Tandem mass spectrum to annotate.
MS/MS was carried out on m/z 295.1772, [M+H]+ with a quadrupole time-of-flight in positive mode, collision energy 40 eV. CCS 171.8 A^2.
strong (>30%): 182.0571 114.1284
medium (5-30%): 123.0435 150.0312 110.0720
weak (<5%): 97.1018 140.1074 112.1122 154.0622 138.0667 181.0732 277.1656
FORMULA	C14H22N4O3
SMILES	COC(=O)c1cc(NC(=O)N2CCCCCCC2)nn1C
